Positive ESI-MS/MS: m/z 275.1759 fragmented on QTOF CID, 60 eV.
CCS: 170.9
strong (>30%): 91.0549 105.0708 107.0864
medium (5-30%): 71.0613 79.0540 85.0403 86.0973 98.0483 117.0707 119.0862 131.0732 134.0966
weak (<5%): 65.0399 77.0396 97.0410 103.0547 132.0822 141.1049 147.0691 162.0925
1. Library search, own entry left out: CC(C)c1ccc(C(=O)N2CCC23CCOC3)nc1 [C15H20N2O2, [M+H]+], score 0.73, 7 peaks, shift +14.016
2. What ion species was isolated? [M+H]+
3. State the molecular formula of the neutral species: C16H22N2O2
4. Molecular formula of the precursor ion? C16H23N2O2+
5. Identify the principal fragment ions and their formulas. 134.0966 C9H12N+; 119.0862 C9H11+; 107.0864 C8H11+; 105.0708 C8H9+; 98.0483 C4H6N2O+; 91.0549 C7H7+; 86.0973 C5H12N+; 85.0403 C3H5N2O+
6. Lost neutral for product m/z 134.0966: C7H11NO2
7. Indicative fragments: 91.0549 = benzyl/tropylium; 86.0973 = leucine/isoleucine immonium
8. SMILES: Cc1ccc(C2NC(=O)C(CC(C)C)NC2=O)cc1C
9. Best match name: (6R)-3-(3,4-dimethylphenyl)-6-(2-methylpropyl)piperazine-2,5-dione
